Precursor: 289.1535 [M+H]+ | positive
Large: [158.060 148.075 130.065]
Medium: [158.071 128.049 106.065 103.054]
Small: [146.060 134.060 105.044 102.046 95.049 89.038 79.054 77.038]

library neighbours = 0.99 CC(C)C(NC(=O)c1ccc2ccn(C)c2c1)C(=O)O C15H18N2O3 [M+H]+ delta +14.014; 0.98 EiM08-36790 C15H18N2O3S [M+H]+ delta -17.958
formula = C16H20N2O3
fragments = 158.060 C10H8NO+; 146.060 C9H8NO+; 130.065 C9H8N+; 128.049 C9H6N+; 95.049 C6H7O+
class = Organic acids and derivatives / Carboxylic acids and derivatives
smiles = CC(C)CC(NC(=O)c1ccc2ccn(C)c2c1)C(=O)O
instrument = Orbitrap ID-X
collision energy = NCE 60%
